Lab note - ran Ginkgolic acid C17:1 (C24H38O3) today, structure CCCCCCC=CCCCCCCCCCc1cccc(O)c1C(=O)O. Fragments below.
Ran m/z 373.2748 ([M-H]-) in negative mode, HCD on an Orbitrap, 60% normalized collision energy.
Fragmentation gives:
- BIG PEAKS (above 30% of base peak): 106.0419 [C7H6O-] 119.0497 [C8H7O-] 121.0290 [C7H5O2-] 329.2833 [C23H37O-]
- MID-SIZE PEAKS (5-30%): 133.0653 [C9H9O-] 175.1121 [C12H15O-] 189.1277 [C13H17O-] 203.1431 [C14H19O-]
